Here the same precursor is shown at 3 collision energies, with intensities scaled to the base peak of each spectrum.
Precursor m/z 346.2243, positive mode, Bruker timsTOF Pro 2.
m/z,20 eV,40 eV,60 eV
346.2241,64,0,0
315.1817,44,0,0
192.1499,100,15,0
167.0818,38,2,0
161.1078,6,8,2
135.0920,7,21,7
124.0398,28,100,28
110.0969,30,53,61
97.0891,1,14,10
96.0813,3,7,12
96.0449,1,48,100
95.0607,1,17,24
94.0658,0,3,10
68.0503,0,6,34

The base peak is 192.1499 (C11H18N3+) when the collision energy is low and 96.0449 (C5H6NO+) when it is high.
- Which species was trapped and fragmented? [M+H]+
- What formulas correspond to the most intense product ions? 315.1817 C17H23N4O2+; 192.1499 C11H18N3+; 167.0818 C8H11N2O2+; 135.0920 C8H11N2+; 124.0398 C6H6NO2+; 110.0969 C7H12N+; 97.0891 C6H11N+; 96.0813 C6H10N+
- Empirical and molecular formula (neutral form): C18H27N5O2
- Output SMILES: C1CCC(CN(C)C(=O)c2oc(C)nc2C)C(c2ccnn2C)N1C
